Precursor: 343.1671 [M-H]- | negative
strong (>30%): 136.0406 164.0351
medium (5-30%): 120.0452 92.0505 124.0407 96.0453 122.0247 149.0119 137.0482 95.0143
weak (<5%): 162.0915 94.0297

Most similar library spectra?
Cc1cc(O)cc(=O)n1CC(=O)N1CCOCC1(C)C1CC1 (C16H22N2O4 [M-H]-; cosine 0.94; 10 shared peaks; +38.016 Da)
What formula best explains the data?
C19H24N2O4
Write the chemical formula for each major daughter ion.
164.0351 C8H6NO3-; 149.0119 C7H3NO3-; 136.0406 C7H6NO2-; 124.0407 C6H6NO2-; 122.0247 C6H4NO2-; 120.0452 C7H6NO-; 96.0453 C5H6NO-; 92.0505 C6H6N-
Q: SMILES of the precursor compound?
COc1c(C)cc(CN(C)C(=O)Cn2c(C)cc(O)cc2=O)cc1C
Instrument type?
Bruker timsTOF Pro 2
Energy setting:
40 eV
Collision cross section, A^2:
176.6
